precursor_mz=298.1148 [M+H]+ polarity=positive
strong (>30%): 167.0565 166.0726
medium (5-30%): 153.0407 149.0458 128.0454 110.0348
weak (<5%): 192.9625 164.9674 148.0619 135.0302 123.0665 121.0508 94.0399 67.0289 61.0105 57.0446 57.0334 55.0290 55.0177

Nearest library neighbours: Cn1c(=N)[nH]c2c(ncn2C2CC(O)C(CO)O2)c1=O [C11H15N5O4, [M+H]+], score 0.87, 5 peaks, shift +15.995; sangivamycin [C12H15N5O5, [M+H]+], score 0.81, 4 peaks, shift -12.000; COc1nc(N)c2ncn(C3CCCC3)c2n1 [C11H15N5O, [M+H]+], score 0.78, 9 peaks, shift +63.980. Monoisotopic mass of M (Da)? 297.1073. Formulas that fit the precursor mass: C7H11F4N9 (+0.6 ppm), C11H15N5O5 (+0.7 ppm), C11H21ClFN3OS (-0.9 ppm), C12H11N9O (-3.8 ppm); 16 CHNOPSFCl formulas within 5 ppm. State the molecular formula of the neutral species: C11H15N5O5. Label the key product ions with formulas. 167.0565 C6H7N4O2+; 166.0726 C6H8N5O+; 149.0458 C6H5N4O+. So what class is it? Nucleosides, nucleotides, and analogues > Purine nucleosides. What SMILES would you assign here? CNc1nc(=O)c2ncn(C3OC(CO)C(O)C3O)c2[nH]1. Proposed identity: N2-methyl-guanosine. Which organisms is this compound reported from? Lactobacillus acidophilus. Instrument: Orbitrap ID-X. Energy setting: 60% (normalized).
